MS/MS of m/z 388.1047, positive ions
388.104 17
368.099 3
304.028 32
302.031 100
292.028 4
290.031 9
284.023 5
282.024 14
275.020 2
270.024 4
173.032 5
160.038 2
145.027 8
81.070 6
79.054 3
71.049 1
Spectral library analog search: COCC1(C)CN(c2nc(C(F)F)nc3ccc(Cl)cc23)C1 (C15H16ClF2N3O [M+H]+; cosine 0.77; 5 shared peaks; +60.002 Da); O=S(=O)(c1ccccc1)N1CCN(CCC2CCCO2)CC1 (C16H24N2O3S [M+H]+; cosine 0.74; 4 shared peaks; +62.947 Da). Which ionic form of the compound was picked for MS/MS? [M+H]+. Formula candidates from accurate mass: C19H21Cl2F2NO (+1.5 ppm), C17H17ClF3N3O2 (+3.3 ppm), C17H23ClFN3S2 (-8.2 ppm), C11H22Cl2F3N3O4 (+9.0 ppm), C10H23ClN7O3PS (-9.0 ppm); 148 CHNOPSFCl formulas within 10 ppm. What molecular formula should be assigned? C17H17ClF3N3O2. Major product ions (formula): 302.031 C12H8ClF3N3O+; 290.031 C11H8ClF3N3O+; 282.024 C12H7ClF2N3O+; 145.027 C7H4F3+; 81.070 C6H9+. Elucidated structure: O=c1c(Cl)c(NCCC2CCCO2)cnn1-c1cccc(C(F)(F)F)c1. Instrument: Bruker timsTOF Pro 2. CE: 40 eV. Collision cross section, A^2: 188.2.
